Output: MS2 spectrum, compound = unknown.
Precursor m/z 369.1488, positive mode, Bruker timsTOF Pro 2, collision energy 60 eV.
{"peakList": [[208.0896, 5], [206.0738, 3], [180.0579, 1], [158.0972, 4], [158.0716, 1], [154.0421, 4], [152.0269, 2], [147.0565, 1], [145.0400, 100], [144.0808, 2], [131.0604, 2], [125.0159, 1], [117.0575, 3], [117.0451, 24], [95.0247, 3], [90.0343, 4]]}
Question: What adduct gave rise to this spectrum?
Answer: [M+H]+
Question: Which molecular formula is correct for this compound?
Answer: C20H21ClN4O
Question: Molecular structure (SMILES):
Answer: Cc1ccc(Cl)cc1N1CCC(CNC(=O)c2c[nH]c3cccnc23)C1
Question: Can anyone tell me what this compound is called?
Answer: N-{[1-(5-chloro-2-methylphenyl)pyrrolidin-3-yl]methyl}-1H-pyrrolo[3,2-b]pyridine-3-carboxamide
